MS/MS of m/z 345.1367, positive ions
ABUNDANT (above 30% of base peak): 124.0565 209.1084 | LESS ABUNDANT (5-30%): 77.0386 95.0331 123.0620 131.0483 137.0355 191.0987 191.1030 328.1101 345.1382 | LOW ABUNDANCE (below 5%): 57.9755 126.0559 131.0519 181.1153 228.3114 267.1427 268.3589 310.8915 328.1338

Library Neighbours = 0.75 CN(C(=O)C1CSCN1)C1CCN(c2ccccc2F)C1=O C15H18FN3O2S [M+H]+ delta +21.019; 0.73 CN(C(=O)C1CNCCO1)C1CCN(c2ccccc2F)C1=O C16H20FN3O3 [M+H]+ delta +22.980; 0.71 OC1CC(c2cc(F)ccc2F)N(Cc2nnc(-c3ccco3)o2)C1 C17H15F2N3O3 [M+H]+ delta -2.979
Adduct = [M+H]+
Formula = C17H17FN4O3
Fragments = 328.1101 C17H15FN3O3+; 209.1084 C11H14FN2O+; 191.0987 C11H12FN2+; 131.0483 C9H7O+; 124.0565 C7H7FN+; 123.0620 C8H8F+; 77.0386 C6H5+
Smiles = c1(C(=O)N(C)C2CCN(c3ccccc3F)C2=O)cc(C(N)=O)c[nH]1
Instrument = Bruker timsTOF Pro 2
Collision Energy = 20/40/60 eV combined
Ccs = 262.3
